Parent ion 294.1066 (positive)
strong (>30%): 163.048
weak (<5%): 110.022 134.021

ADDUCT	[M+H]+
NEUTRAL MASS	293.0987
CANDIDATE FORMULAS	C13H18ClF2NO2 (-0.3 ppm), C11H14F3N3O3 (+2.0 ppm), C9H16F5N3S (+2.8 ppm), C8H18F3N3O3S (-9.5 ppm); 33 CHNOPSFCl formulas within 10 ppm
FORMULA	C11H14F3N3O3
GROUPS	carboxylic acid, amide, pyrazole, trifluoromethyl
SMILES	CC(C(=O)O)C(=O)N(C)Cc1cn(C)nc1C(F)(F)F
NAME	2-methyl-2-[methyl({[1-methyl-3-(trifluoromethyl)-1H-pyrazol-4-yl]methyl})carbamoyl]acetic acid
INSTRUMENT	Bruker timsTOF Pro 2
COLLISION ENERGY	stepped 20/40/60 eV
